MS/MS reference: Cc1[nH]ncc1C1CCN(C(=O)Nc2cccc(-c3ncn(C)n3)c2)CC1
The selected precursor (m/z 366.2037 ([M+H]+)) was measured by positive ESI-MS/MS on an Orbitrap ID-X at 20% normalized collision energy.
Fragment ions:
>30% at m/z 166.1339, 192.1133, 366.2035.
5-30% at m/z 84.0807, 201.0773.
